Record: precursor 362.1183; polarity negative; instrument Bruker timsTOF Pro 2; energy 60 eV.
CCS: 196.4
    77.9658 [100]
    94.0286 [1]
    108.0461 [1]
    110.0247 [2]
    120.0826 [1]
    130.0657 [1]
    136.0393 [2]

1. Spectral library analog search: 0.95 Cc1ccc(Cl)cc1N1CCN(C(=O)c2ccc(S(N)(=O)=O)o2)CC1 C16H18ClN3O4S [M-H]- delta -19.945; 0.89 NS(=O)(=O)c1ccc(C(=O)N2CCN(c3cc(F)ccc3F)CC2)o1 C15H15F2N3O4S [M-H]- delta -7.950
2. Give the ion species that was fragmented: [M-H]-
3. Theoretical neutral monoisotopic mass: 363.1253
4. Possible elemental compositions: C17H21N3O4S (+0.8 ppm), C22H18FNO3 (-4.1 ppm), C10H18FN9O3S (+5.1 ppm), C10H21F3N5O4P (-7.6 ppm), C13H22F4NO4P (+9.1 ppm); 92 CHNOPSFCl formulas within 10 ppm
5. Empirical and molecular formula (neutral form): C17H21N3O4S
6. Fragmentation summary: 77.9658 NO2S-
7. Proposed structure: Cc1cccc(N2CCN(C(=O)c3ccc(S(N)(=O)=O)o3)CC2)c1C
8. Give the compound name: 5-[4-(2,3-dimethylphenyl)piperazine-1-carbonyl]furan-2-sulfonamide
